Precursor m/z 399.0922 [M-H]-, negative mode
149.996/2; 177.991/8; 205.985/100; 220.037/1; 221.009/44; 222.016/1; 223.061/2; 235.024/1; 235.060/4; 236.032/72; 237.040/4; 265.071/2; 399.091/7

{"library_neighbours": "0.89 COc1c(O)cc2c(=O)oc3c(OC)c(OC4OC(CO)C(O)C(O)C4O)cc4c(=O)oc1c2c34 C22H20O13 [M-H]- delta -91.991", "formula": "C17H20O11", "fragments": "237.040 C11H9O6-; 236.032 C11H8O6-; 235.060 C12H11O5-; 221.009 C10H5O6-", "neutral_losses": "C6H10O5 (an anhydrohexose) to 237.040", "class": "Coumarins and derivatives / Coumarin glycosides", "groups": "phenol; alcohol; methoxy; glycoside; benzene ring", "name": "5-Hydroxyisofraxidin 7-beta-D-Glucoside", "smiles": "c1cc2c(O)c(OC)c(OC3OC(CO)C(O)C(O)C3O)c(OC)c2oc1=O", "instrument": "Orbitrap ID-X", "collision_energy": "stepped or merged NCE 20/30/60"}
